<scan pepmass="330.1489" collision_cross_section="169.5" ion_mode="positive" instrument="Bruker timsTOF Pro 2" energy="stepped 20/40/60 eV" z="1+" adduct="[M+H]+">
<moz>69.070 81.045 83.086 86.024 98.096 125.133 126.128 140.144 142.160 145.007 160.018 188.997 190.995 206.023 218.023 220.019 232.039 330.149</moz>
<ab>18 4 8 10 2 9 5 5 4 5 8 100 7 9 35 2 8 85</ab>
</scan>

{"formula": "C14H23N3O4S", "smiles": "CC1(C)CCC(C)(C)N(S(=O)(=O)c2cnn(CC(=O)O)c2)C1"}
